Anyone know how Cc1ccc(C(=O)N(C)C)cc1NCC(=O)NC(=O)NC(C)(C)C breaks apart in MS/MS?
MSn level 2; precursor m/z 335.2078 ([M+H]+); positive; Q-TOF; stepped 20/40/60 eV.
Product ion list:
<mass>72.0454 91.0551 93.0708 117.0578 118.0658 120.0814 146.0607 148.0762 161.0736 191.0819 191.1186 217.0615 236.1399 262.1196 279.1459 290.1508</mass>
<rel>0.078 0.065 0.023 0.038 0.165 0.145 0.058 0.150 0.031 0.096 0.843 0.096 0.127 1.000 0.051 0.058</rel>
<assignment>"C3H6NO+" "C7H7+" "C7H9+" "C8H7N+" "C8H8N+" "C8H10N+" "C9H8NO+" "C9H10NO+" "C9H9N2O+" "C10H11N2O2+" "C11H15N2O+" "C11H9N2O3+" "C12H18N3O2+" "C13H16N3O3+" "C13H19N4O3+" "C15H20N3O3+"</assignment>
